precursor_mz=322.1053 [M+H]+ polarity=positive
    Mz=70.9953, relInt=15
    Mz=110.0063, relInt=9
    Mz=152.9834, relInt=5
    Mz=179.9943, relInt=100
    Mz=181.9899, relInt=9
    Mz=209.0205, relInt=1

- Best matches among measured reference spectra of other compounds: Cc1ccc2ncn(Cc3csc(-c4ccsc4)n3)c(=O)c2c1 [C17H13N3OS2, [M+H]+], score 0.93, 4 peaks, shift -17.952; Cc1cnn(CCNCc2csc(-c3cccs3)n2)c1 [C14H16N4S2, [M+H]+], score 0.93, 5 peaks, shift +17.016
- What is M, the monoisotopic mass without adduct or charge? 321.0970
- Formula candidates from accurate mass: C9H16ClF4N5O (+0.2 ppm), C10H22F2NO4PS (+1.6 ppm), C15H19N3OS2 (+3.3 ppm), C14H16ClN5O2 (-3.8 ppm); 63 CHNOPSFCl formulas within 10 ppm
- Which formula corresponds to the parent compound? C15H19N3OS2
- Interpreted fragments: 179.9943 C8H6NS2+
- Candidate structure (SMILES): NC(=O)CN(Cc1csc(-c2cccs2)n1)C1CCCC1
- Instrument: Bruker timsTOF Pro 2
- Which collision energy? 40 eV
- CCS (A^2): 173.2
